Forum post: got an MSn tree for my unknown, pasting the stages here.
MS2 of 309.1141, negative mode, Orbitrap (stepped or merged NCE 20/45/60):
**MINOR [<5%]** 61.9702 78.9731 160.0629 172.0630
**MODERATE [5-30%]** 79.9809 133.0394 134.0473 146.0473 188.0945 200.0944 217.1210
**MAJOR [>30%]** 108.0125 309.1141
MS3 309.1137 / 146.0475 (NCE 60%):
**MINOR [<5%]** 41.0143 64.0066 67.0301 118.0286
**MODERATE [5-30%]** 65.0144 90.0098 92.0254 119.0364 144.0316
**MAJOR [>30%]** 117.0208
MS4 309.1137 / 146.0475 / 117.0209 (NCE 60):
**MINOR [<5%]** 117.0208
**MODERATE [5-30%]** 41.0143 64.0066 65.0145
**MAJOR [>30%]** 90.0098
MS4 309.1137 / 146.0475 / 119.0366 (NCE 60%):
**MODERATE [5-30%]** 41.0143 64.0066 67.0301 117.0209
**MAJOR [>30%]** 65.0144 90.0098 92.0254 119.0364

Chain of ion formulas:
C12H17N6O2S-, minus C6H13NO2S gives C6H4N5-, minus CH3N gives C5HN4-
C12H17N6O2S-, minus C6H13NO2S gives C6H4N5-, minus CHN gives C5H3N4-
adduct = [M-H]-
formula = C12H18N6O2S
smiles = CCS(=O)(=O)NC1CCN(c2ncnc3nc[nH]c23)CC1
